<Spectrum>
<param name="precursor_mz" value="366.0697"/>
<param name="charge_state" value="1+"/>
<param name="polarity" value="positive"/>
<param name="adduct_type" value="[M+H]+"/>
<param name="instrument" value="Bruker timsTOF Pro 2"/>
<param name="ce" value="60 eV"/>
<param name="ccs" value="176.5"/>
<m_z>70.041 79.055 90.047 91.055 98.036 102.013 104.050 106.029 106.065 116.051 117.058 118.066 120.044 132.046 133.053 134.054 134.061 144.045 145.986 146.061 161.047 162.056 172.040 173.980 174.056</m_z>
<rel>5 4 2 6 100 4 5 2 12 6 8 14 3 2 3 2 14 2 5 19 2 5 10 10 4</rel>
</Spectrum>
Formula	C14H15N5O3S2
Precursor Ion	C14H16N5O3S2+
Smiles	CNC(=O)C1CN(C(=O)CSc2nnc(N)s2)c2ccccc2O1
Name	4-{2-[(5-amino-1,3,4-thiadiazol-2-yl)sulfanyl]acetyl}-N-methyl-3,4-dihydro-2H-1,4-benzoxazine-2-carboxamide
